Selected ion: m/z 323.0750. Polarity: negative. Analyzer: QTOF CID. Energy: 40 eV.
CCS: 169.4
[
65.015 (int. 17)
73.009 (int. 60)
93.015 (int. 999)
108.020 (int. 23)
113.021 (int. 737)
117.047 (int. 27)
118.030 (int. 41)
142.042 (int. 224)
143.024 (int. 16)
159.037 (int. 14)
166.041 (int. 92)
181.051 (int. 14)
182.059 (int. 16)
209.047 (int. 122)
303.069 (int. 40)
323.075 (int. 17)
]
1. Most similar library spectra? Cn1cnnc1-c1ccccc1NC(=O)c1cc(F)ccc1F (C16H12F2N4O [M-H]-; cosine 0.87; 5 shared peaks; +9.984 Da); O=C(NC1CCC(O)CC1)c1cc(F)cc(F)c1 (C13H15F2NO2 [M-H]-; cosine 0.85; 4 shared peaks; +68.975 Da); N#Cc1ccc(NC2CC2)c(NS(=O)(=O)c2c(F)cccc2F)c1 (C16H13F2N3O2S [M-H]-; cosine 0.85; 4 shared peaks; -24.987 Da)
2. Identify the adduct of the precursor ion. [M-H]-
3. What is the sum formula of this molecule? C17H10F2N4O
4. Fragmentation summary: 209.047 C11H5N4O-, 166.041 C10H4N3-, 113.021 C6H3F2-, 93.015 C6H2F-, 73.009 C6H-
5. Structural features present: amide; nitrile; benzene ring; pyrazole; aryl fluoride
6. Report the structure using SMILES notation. N#Cc1ccc(-n2nccc2NC(=O)c2ccc(F)cc2F)cc1
